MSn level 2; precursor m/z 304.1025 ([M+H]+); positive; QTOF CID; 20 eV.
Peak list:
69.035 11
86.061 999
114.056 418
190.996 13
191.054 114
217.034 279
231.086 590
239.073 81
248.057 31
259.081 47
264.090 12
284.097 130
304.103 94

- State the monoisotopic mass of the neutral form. 303.0943
- Which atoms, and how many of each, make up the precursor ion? C11H13F3N5O2+
- What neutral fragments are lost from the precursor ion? FH (hydrogen fluoride) to 284.097
- Write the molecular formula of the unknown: C11H12F3N5O2
- Structure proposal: Cn1cc(-c2noc(C(C)(C)C(N)=O)n2)c(C(F)(F)F)n1
